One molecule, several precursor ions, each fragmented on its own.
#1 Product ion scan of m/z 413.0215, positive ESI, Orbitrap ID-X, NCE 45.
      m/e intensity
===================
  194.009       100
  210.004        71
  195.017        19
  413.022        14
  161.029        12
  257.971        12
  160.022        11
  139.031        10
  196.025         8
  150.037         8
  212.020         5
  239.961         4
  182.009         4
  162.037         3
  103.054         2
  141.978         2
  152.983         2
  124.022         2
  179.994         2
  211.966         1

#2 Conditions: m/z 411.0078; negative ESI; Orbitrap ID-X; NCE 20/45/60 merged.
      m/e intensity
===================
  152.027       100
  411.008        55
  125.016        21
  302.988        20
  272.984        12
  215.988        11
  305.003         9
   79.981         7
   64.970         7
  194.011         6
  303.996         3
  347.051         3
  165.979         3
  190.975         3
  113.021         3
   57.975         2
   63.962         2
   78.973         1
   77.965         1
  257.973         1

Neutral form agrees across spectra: 412.0142 from 413.0215 as [M+H]+, 412.0151 from 411.0078 as [M-H]-.
What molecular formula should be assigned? C17H17ClN2O2S3. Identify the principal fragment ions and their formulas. from the [M-H]- precursor, 215.988 C8H7ClNO2S-, 152.027 C8H7ClN-, 125.016 C7H6Cl-, 79.981 H2NO2S-, 64.970 HO2S-. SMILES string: Cc1csc(-c2cc(S(=O)(=O)NCCc3ccc(Cl)cc3)c(C)s2)n1. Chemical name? N-[2-(4-chlorophenyl)ethyl]-2-methyl-5-(4-methyl-1,3-thiazol-2-yl)thiophene-3-sulfonamide.
